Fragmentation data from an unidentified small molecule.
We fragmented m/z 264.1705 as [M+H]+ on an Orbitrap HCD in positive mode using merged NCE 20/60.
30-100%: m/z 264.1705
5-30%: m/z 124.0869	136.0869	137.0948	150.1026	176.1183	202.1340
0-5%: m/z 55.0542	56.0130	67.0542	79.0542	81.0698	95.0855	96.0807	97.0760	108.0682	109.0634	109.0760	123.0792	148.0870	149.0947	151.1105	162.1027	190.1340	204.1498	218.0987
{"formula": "C14H21N3O2", "groups": "carboxylic acid, piperidine, pyrimidine", "smiles": "CCc1cc(N2CCCC(CCC(=O)O)C2)ncn1"}
